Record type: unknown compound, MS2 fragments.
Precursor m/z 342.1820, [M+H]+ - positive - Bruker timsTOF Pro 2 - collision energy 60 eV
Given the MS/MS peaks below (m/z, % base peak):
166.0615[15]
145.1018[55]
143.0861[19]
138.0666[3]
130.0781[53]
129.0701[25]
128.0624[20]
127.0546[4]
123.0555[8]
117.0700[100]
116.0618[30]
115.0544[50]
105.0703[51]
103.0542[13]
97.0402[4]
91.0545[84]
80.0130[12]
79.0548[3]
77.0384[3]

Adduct [M+H]+ -> M = 342.1820 - 1.0073 = 341.1747 Da
There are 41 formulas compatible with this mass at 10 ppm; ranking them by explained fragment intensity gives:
C12H23N9OS +0.3 ppm, 100%
C19H23N3O3 +2.3 ppm, 100%
C13H24N7O2P +5.3 ppm, 100%
Equal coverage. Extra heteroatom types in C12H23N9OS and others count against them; C19H23N3O3 stands (+2.3 ppm, RDBE 10).
Here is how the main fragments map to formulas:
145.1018 C11H13+, loss of C8H11N3O3
130.0781 C10H10+, loss of C9H14N3O3
117.0700 C9H9+, loss of C10H15N3O3
105.0703 C8H9+, loss of C11H15N3O3
91.0545 C7H7+, loss of C12H17N3O3; benzyl/tropylium
Substructure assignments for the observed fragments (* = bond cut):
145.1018 *C1CCCCc2ccccc21
130.0781 *CCCCc1ccccc1*
117.0700 *CCCc1ccccc1*
105.0703 *CCc1ccccc1*
The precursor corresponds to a C19H23N3O3 species with structure C(COC)n1nc(C(=O)NC2CCCCc3ccccc32)ccc1=O.
